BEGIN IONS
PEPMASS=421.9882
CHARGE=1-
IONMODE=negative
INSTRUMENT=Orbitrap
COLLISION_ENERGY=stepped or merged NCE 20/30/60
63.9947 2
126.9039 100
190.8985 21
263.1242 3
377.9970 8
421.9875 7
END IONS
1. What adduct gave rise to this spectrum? [M-H]-
2. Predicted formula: C17H14INO4
3. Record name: 4-hydroxy-3-iodo-7-isopropyl-6-phenyl-2H-pyrano[3,2-c]pyridine-2,5(6H)-dione
4. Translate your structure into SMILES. CC(C)c1cc2oc(=O)c(I)c(O)c2c(=O)n1-c1ccccc1
